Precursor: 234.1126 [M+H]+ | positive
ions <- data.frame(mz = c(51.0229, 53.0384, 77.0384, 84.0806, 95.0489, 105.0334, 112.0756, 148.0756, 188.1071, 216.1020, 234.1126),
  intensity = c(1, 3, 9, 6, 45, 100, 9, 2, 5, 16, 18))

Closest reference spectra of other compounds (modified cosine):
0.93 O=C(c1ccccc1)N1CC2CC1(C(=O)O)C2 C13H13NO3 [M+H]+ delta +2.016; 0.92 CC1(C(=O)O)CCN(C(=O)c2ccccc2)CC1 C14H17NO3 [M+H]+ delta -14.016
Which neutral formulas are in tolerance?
C13H15NO3 (+0.6 ppm), C11H17F2NS (+1.5 ppm), C6H15N7OS (-2.4 ppm), C8H16ClN5O (+4.2 ppm), C7H16N5O2P (+5.0 ppm); 6 CHNOPSFCl formulas within 5 ppm
Which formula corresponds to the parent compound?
C13H15NO3
Annotate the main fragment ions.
216.1020 C13H14NO2+, 105.0334 C7H5O+, 95.0489 C6H7O+
2D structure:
c1ccccc1C(=O)N1CCCC(C(=O)O)C1
Instrument:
Orbitrap ID-X
Collision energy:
merged NCE 20/30/60
